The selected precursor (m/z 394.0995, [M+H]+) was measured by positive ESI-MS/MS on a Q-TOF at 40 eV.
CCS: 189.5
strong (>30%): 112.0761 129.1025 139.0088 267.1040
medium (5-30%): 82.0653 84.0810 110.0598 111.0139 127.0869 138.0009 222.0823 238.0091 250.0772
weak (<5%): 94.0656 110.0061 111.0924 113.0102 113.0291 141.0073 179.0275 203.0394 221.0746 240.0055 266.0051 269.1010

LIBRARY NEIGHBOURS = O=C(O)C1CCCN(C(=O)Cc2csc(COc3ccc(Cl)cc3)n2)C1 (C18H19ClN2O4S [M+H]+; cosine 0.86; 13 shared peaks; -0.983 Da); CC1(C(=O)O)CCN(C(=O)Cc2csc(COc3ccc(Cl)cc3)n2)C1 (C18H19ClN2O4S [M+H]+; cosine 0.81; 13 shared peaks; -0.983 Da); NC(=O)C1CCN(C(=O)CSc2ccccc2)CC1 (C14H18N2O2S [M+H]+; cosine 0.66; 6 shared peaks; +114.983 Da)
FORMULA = C18H20ClN3O3S
FRAGMENTS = 129.1025 C6H13N2O+; 127.0869 C6H11N2O+; 112.0761 C6H10NO+; 111.0139 C5H5NS+; 82.0653 C5H8N+
DIAGNOSTIC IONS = 84.0810 = tetrahydropyridinium (piperidine type)
SMILES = NC(=O)C1CCN(C(=O)Cc2csc(COc3ccc(Cl)cc3)n2)CC1
